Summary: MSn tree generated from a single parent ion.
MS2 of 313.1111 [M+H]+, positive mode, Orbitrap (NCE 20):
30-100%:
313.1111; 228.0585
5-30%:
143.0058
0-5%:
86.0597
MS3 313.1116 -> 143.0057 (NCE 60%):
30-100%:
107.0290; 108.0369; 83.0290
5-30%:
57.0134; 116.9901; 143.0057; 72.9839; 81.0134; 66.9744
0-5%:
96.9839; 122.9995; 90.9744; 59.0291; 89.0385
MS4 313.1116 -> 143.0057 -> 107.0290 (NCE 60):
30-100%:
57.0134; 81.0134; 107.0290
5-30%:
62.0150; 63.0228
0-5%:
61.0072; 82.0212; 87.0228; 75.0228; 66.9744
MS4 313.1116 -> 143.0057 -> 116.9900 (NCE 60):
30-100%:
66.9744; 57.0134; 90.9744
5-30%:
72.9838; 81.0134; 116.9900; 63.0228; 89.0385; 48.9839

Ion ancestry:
C15H19ClFN2O2+ -(C8H14N2O2)-> C7H5ClF+ -(ClH)-> C7H4F+
C15H19ClFN2O2+ -(C8H14N2O2)-> C7H5ClF+ -(C2H2)-> C5H3ClF+
{"formula": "C15H18ClFN2O2", "smiles": "O=C(NC1CC1)C1CN(Cc2c(F)cccc2Cl)CCO1"}
